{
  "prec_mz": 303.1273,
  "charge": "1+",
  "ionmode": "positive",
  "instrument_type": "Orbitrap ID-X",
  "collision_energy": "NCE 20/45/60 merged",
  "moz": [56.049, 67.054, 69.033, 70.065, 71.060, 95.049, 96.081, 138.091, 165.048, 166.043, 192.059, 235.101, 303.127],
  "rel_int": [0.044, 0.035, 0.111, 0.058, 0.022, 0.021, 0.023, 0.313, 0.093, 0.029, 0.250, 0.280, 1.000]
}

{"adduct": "[M+H]+", "candidate_formulas": "C15H18N4OS (-0.4 ppm), C7H20ClFN8S (-1.3 ppm), C9H21Cl2FN6 (+3.8 ppm), C12H19FN4O2S (-4.1 ppm), C8H15FN10S (+4.7 ppm); 21 CHNOPSFCl formulas within 5 ppm", "formula": "C15H18N4OS", "precursor_ion": "C15H19N4OS+", "smiles": "c1(C)csc2c(N3CCN(C(=O)C4CC4)CC3)ncnc12"}
